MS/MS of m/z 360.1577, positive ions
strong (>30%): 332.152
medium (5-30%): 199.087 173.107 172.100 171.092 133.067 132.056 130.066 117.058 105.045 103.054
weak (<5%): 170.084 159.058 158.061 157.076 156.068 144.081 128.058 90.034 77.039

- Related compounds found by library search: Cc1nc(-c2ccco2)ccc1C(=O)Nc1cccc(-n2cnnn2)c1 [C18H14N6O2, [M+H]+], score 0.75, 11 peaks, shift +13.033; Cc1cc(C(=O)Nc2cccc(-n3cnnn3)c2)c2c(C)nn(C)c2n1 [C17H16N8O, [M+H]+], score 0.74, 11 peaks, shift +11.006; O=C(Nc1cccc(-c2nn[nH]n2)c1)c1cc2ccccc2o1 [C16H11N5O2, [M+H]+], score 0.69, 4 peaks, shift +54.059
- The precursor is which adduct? [M+H]+
- Possible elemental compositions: C13H22ClF4N5 (+1.2 ppm), C19H17N7O (+2.7 ppm), C9H23F2N9S2 (+5.1 ppm), C14H30ClNO5S (-8.1 ppm), C10H25N5O7S (+8.2 ppm); 64 CHNOPSFCl formulas within 10 ppm
- Suggest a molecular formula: C19H17N7O
- Key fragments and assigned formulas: 199.087 C12H11N2O+, 173.107 C11H13N2+, 172.100 C11H12N2+
- Structurally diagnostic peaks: 77.039 = phenyl
- Structural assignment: Cc1cc(C)n(-c2ccc(C(=O)Nc3ccc(-n4cnnn4)cc3)cc2)n1
- MS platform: Bruker timsTOF Pro 2
- Energy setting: stepped 20/40/60 eV
- CCS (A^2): 179.8
